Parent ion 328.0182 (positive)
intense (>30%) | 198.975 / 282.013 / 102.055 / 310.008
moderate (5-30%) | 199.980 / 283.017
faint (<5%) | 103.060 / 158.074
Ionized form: [M+H]+. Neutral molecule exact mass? 327.0106. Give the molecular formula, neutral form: C13H14BrNO4. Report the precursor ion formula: C13H15BrNO4+. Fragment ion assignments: 310.008 C13H13BrNO3+; 282.013 C12H13BrNO2+; 198.975 C8H8BrO+; 102.055 C4H8NO2+. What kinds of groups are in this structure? carboxylic acid, amide, methoxy, benzene ring, aryl bromide. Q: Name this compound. 1-[2-(2-bromo-5-methoxyphenyl)acetamido]cyclopropane-1-carboxylic acid. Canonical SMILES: COc1ccc(Br)c(CC(=O)NC2(C(=O)O)CC2)c1. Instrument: Bruker timsTOF Pro 2. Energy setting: 20 eV. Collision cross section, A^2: 161.0.
